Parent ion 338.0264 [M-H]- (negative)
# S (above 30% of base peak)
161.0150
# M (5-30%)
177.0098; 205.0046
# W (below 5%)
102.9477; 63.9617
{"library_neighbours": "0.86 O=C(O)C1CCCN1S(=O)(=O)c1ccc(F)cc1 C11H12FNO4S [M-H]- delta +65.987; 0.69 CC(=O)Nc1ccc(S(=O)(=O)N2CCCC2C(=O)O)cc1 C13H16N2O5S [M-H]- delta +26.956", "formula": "C15H14ClNO4S", "precursor_ion": "C15H13ClNO4S-", "class": "Benzenoids > Naphthalenes > Naphthalene sulfonic acids and derivatives", "smiles": "O=C(O)C1CCCN1S(=O)(=O)c1cccc2cccc(Cl)c12", "name": "1-[(8-chloro-1-naphthyl)sulfonyl]proline", "instrument": "Orbitrap ID-X", "collision_energy": "NCE 60"}
